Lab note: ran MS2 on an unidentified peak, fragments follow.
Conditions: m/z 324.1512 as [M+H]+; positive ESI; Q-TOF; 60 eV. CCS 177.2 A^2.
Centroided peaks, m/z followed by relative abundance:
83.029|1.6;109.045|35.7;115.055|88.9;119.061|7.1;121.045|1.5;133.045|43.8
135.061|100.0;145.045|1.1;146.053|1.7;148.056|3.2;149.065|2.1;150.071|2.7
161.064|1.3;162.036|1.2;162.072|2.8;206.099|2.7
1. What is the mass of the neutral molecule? 323.1434
2. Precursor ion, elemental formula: C19H19FN3O+
3. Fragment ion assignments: 135.061 C9H8F+; 133.045 C9H6F+; 115.055 C9H7+
4. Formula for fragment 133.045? C9H6F+
5. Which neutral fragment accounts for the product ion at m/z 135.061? C10H11N3O
6. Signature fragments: 109.045 = fluorobenzyl
7. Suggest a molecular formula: C19H18FN3O
8. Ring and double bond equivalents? 12
9. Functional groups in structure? amide, benzene ring, imidazole, aryl fluoride
10. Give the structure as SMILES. O=C(NCCn1cnc2ccccc21)C1(c2ccc(F)cc2)CC1
